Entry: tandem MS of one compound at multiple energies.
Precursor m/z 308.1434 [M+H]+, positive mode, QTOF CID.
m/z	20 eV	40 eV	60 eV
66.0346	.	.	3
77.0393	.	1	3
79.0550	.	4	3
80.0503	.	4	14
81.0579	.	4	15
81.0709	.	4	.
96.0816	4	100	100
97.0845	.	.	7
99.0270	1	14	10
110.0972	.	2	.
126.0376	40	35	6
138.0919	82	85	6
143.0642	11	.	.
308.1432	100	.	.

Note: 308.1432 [C15H22N3O2S+] is the top peak at low CE, replaced by 96.0816 [C6H10N+] once the energy is high.
- Interpreted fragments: 143.0642 C6H11N2S+; 138.0919 C8H12NO+; 126.0376 C6H8NS+; 96.0816 C6H10N+; 81.0579 C5H7N+; 80.0503 C5H6N+
- From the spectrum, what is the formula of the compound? C15H21N3O2S
- Translate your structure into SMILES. CCc1cnc(CNC(=O)C(C)(C)c2c(C)noc2C)s1
